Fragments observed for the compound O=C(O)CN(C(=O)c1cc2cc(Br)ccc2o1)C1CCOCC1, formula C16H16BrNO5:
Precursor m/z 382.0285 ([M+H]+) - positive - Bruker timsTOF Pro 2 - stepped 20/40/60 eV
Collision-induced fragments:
m/z | intensità | assegnazione
85.066 | 15 | C5H9O+
166.949 | 29 | C7H4Br+
222.940 | 100 | C9H4BrO2+
251.966 | 25 | C10H7BrNO2+
279.960 | 11 | C11H7BrNO3+
297.972 | 51 | C11H9BrNO4+
CCS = 179.6
